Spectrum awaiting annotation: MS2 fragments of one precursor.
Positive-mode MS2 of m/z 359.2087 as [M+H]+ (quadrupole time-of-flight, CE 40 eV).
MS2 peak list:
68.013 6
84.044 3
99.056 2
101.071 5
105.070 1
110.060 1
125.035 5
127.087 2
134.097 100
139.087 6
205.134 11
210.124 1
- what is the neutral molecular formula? C19H26N4O3
- Please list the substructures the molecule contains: amide; tertiary amine; benzene ring
- Inferred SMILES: Cc1cccc(NC(=O)CN(C)CC(=O)Nc2cc(C(C)C)no2)c1C
